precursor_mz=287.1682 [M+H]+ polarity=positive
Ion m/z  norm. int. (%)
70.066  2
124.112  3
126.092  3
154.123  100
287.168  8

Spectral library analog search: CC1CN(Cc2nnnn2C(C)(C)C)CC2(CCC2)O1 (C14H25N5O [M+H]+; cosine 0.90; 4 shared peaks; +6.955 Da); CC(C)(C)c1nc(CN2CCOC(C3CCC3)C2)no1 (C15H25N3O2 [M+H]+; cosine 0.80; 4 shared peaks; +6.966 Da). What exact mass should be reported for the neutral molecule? 286.1605. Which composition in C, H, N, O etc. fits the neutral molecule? C13H20F2N4O. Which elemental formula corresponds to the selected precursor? C13H21F2N4O+. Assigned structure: FC(F)Cn1ncnc1CN1CC(C)OC2(CCC2)C1. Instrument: Bruker timsTOF Pro 2. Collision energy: 20/40/60 eV combined. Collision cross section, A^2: 164.0.
